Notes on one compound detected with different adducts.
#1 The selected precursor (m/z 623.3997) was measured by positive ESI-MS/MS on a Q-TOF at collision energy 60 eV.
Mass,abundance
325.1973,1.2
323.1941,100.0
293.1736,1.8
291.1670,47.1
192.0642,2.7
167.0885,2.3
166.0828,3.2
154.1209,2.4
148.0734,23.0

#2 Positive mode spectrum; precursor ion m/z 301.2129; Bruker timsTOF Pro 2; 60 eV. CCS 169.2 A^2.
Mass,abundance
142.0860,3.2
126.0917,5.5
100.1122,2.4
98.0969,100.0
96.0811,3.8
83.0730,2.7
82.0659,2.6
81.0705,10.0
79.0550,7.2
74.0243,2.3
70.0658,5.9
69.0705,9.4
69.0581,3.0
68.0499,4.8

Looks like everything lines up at 300.2052 from 623.3997 as [2M+Na]+; 300.2056 from 301.2129 as [M+H]+ neutral.
formula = C15H28N2O4
fragments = from the [2M+Na]+ precursor, 323.1941 C15H28N2NaO4+; 148.0734 C7H11NNaO+
smiles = CCC(CC)(CNC(=O)N1CCC(C)C(C(=O)O)C1)OC
name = 1-[(2-ethyl-2-methoxybutyl)carbamoyl]-4-methylpiperidine-3-carboxylic acid
